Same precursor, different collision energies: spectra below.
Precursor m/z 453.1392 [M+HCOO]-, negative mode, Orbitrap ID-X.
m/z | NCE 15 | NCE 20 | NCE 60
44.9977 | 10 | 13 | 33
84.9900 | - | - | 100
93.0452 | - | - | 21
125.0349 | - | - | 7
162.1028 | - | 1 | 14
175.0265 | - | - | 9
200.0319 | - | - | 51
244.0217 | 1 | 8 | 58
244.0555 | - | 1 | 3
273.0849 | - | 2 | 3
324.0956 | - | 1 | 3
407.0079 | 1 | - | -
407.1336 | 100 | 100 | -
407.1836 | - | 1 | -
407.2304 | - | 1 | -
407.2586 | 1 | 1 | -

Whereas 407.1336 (C19H18F3N4O3-) is the most intense fragment under gentle conditions, 84.9900 (CF3O-) prevails under harsh ones.
1. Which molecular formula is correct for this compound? C19H19F3N4O3
2. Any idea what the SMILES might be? n1ccccc1N1CCN(C(=O)CNC(=O)c2ccc(OC(F)(F)F)cc2)CC1
3. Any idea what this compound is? N-{2-OXO-2-[4-(PYRIDIN-2-YL)PIPERAZIN-1-YL]ETHYL}-4-(TRIFLUOROMETHOXY)BENZAMIDE
